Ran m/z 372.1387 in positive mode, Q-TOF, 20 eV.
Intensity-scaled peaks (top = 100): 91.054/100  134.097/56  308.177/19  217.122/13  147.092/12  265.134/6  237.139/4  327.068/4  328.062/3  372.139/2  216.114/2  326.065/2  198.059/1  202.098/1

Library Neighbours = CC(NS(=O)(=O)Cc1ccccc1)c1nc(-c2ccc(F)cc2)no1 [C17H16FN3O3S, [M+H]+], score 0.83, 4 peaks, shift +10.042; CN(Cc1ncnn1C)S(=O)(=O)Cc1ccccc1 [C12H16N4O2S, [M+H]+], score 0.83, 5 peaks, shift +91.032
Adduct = [M+H]+
Neutral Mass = 371.1304
Formula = C19H21N3O3S
Fragments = 327.068 C16H13N3O3S+, 147.092 C9H11N2+, 91.054 C7H7+
Diagnostic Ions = 91.054 = benzyl/tropylium
Smiles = CCc1ccc(-c2noc(C(C)NS(=O)(=O)Cc3ccccc3)n2)cc1
